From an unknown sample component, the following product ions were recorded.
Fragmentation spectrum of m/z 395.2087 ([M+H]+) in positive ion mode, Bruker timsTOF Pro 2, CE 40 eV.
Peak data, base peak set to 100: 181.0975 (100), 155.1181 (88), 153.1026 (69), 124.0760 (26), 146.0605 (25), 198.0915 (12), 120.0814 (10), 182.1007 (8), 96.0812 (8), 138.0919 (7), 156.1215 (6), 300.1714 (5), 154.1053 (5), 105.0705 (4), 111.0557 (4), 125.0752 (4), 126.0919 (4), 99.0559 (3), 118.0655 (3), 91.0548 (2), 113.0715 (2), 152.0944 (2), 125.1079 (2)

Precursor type [M+H]+; M(neutral) = 395.2087 - 1.0073 = 394.2014 Da.
10 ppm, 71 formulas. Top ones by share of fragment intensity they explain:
C19H27FN4O4 -0.5 ppm, 96%
C15H26N10OS +0.6 ppm, 97%
C22H26N4O3 +2.4 ppm, 94%
Tied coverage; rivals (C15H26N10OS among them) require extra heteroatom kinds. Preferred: C22H26N4O3, +2.4 ppm, RDBE 12.
Interpretation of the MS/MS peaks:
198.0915 C13H12NO+, loss of C9H15N3O2
181.0975 C9H13N2O2+, loss of C13H14N2O
155.1181 C8H15N2O+, loss of C14H12N2O2
153.1026 C8H13N2O+, loss of C14H14N2O2
146.0605 C9H8NO+, loss of C13H19N3O2
138.0919 C8H12NO+, loss of C14H15N3O2
124.0760 C7H10NO+, loss of C15H17N3O2
120.0814 C8H10N+, loss of C14H17N3O3
96.0812 C6H10N+, loss of C16H17N3O3
Putative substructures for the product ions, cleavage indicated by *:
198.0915 *Cc1ccc(Cn2ccccc2=O)cc1
181.0975 *C(=O)N1CCCC2C(=O)N(C)CC21
155.1181 *N1CCCC2C(=O)N(C)CC21
153.1026 *N1CCCC2C(=O)N(C)CC21
Identified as CN1CC2C(CCCN2C(=O)NCc2ccc(Cn3ccccc3=O)cc2)C1=O (molecular formula C22H26N4O3).
